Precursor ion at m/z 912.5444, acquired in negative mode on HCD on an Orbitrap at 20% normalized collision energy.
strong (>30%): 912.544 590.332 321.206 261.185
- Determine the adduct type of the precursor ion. [M-H]-
- Best-fit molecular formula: C51H79NO13
- Compound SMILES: OC(=O)C1CCCCN1C(=O)C(=O)C1(O)OC(CC(OC)C(C)=CC=CC=CC(C)CC(C)C(=O)C(OC)C(O)C(C)=CC(C)C(=O)C=CC(C)CC2CCC(O)C(OC)C2)CCC1C
- Proper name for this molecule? Seco Rapamycin
